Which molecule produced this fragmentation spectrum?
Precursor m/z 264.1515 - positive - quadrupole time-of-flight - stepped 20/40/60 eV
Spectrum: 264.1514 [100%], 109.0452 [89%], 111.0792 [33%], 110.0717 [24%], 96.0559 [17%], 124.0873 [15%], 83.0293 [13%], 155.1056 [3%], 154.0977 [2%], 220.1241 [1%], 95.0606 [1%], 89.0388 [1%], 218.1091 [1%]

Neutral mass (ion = [M+H]+): 264.1515 - 1.0073 = 263.1442 Da.
11 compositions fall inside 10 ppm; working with C14H18FN3O (+3.2 ppm; RDBE 7).
Interpreting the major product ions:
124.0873 C6H10N3+, loss of C8H9FO
110.0717 C5H8N3+, loss of C9H11FO
109.0452 C7H6F+, loss of C7H13N3O; fluorobenzyl
In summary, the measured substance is Cc1nn(CCO)c(NCc2ccc(F)cc2)c1C, of composition C14H18FN3O.
